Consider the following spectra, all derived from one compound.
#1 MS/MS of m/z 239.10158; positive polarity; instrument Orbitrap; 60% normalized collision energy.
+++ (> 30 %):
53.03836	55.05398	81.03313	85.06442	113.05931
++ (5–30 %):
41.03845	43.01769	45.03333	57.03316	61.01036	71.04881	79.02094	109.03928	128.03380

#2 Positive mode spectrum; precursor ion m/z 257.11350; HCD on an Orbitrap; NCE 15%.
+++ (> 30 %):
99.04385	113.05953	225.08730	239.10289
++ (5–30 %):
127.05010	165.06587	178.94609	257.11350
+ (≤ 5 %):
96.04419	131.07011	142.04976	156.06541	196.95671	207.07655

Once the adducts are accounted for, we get 256.1049 from 239.10158 as [M+H-H2O]+; 256.1062 from 257.11350 as [M+H]+.
Question: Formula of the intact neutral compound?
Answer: C11H16N2O5
Question: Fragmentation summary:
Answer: from the [M+H-H2O]+ precursor, 113.05931 C6H9O2+, 85.06442 C5H9O+, 81.03313 C5H5O+, 55.05398 C4H7+, 53.03836 C4H5+
Question: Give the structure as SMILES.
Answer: C(C(=O)O)C(C)(COC)NC(=O)c1cc(C)on1
